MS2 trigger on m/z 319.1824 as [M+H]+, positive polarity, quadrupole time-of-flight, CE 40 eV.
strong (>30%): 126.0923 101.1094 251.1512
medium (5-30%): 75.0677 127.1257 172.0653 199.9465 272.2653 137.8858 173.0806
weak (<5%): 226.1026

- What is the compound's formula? C18H23FN2O2
- Deduced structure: O=C(CCc1ccc(F)cc1)N1CCCN(C(=O)C2CC2)CC1
